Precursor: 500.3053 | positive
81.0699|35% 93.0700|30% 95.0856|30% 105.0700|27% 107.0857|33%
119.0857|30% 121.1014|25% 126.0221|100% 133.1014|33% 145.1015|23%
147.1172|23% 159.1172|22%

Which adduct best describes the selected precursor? [M+H]+
How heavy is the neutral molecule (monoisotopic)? 499.2968
Formula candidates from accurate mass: C22H41F4N5OS (+2.5 ppm), C26H45NO6S (+2.5 ppm), C24H47F2NO3S2 (+3.0 ppm), C21H46ClN5O4S (+4.2 ppm); 53 CHNOPSFCl formulas within 5 ppm
Predicted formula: C26H45NO6S
Main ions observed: 133.1014 C10H13+; 126.0221 C2H8NO3S+; 107.0857 C8H11+; 93.0700 C7H9+; 81.0699 C6H9+
What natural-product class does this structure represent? Terpenoids / Steroids / Cholane steroids
Assigned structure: C1CC(C(C)CCC(=O)NCCS(=O)(=O)O)C2(C)CCC3C(C(O)CC4CC(O)CCC43C)C12
Found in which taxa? Homo sapiens
Which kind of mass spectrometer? Orbitrap ID-X
CE: NCE 60
